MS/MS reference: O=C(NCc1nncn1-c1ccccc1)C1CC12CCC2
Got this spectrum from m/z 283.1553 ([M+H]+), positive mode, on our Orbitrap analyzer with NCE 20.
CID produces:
m_z: 283.1552; relInt: 200; annotation: C16H19N4O+
m_z: 175.0979; relInt: 1000; annotation: C9H11N4+
m_z: 109.0647; relInt: 71; annotation: C7H9O+
m_z: 81.0697; relInt: 60; annotation: C6H9+
